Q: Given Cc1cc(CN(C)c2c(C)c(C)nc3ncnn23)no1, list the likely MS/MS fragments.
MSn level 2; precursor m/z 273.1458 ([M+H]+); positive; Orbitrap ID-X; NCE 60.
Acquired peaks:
BIG PEAKS [over 30%]: 108.055 148.074 149.082 162.090
MID-SIZE PEAKS [5 to 30%]: 80.049 94.065 95.035 96.044 109.051 121.063 123.079 135.066 150.090 163.098 176.093
